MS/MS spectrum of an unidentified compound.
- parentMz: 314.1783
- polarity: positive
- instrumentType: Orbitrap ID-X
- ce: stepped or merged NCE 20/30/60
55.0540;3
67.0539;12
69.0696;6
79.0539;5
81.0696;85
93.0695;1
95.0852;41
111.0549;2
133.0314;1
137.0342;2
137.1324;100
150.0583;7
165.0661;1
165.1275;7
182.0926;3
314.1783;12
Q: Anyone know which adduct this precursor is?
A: [M+H]+
Q: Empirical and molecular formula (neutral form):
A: C16H27NO3S
Q: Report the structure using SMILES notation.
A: O=C(NC1CCS(=O)(=O)CC1)C1CCC2CCCCC2C1
